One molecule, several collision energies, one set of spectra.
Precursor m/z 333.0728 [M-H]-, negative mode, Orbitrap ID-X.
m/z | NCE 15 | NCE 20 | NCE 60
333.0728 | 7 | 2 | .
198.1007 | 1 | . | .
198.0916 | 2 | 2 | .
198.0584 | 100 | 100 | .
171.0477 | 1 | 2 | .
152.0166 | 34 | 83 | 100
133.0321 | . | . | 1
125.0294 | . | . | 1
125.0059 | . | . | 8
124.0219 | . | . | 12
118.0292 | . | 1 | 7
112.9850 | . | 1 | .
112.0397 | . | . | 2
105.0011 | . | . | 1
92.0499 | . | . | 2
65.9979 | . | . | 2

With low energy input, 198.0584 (C9H12NO2S-) is the prominent product ion; with high energy input, 152.0166 (C7H6NOS-) is.
1. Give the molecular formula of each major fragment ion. 198.0584 C9H12NO2S-; 152.0166 C7H6NOS-; 124.0219 C6H6NS-
2. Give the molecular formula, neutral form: C16H18N2O2S2
3. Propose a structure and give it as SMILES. CCOC(=O)c1c(NC(=S)Nc2ccccc2)sc(C)c1C
